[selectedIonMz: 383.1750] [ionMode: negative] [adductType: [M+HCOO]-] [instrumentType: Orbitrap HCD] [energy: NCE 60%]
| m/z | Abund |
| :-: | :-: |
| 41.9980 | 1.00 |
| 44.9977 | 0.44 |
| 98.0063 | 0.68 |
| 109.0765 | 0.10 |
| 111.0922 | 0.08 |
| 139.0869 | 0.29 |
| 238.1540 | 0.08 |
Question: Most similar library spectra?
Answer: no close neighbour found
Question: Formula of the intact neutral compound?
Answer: C16H26N4O2S
Question: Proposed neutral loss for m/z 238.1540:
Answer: C5H7NO2S
Question: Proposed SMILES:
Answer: CC(C)(C)NC(=O)N1CCC(CNC(=O)Nc2cccs2)CC1
